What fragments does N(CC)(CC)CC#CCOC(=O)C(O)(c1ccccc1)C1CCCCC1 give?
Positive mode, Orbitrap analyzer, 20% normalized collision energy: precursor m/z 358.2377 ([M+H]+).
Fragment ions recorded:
# abundant, >30%
358.2372
# less abundant, 5-30%
124.1113, 142.1219, 340.2267
# low abundance, <5%
82.0644, 96.0801, 97.0277, 105.0328
